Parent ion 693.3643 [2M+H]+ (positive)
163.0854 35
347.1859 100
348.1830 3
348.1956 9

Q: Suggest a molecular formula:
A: C21H22N4O
Q: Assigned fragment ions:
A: 347.1859 C21H23N4O+, 163.0854 C9H11N2O+
Q: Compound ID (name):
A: 1-methyl-N-{2-[(pyridin-3-yl)methyl]phenyl}-4,5,6,7-tetrahydro-1H-indazole-3-carboxamide
Q: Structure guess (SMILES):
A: Cn1nc(C(=O)Nc2ccccc2Cc2cccnc2)c2c1CCCC2
Q: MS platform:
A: Bruker timsTOF Pro 2
Q: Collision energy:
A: 40 eV
Q: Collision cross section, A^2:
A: 262.1
